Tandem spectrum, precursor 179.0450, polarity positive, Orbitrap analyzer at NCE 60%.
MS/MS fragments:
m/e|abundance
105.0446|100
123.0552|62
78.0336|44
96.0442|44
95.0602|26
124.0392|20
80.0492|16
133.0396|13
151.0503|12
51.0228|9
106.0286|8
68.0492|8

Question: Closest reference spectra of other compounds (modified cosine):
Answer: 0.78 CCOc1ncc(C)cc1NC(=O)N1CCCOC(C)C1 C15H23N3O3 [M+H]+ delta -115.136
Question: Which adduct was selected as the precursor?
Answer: [M+H]+
Question: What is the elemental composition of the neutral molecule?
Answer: C8H6N2O3
Question: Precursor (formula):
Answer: C8H7N2O3+
Question: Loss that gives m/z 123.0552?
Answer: C2O2
Question: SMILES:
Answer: O=C1Cc2c(C(=O)O)ccnc2N1
